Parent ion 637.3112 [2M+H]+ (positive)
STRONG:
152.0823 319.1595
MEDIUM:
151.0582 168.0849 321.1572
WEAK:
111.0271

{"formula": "C16H22N4OS", "fragments": "319.1595 C16H23N4OS+; 168.0849 C9H14NS+; 152.0823 C7H10N3O+; 151.0582 C9H11S+; 111.0271 C6H7S+", "smiles": "CCc1nn(C)cc1NC(=O)N1CCc2sccc2C1CC", "name": "4-ethyl-N-(3-ethyl-1-methyl-1H-pyrazol-4-yl)-4H,5H,6H,7H-thieno[3,2-c]pyridine-5-carboxamide", "instrument": "Bruker timsTOF Pro 2", "collision_energy": "stepped 20/40/60 eV", "ccs": "258.2"}
